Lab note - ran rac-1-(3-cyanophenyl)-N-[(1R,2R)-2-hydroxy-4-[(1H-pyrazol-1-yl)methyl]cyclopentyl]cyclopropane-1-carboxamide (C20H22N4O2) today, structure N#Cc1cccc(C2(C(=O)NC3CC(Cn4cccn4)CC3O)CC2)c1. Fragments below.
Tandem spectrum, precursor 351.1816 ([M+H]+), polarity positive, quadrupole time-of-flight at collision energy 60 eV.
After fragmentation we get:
115.055 = 1000 (C9H7+), 142.065 = 438 (C10H8N+), 116.050 = 430 (C8H6N+), 140.050 = 358 (C10H6N+), 77.039 = 182 (C6H5+), 79.054 = 157 (C6H7+), 69.045 = 62 (C3H5N2+), 89.039 = 59.
CCS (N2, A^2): 189.4
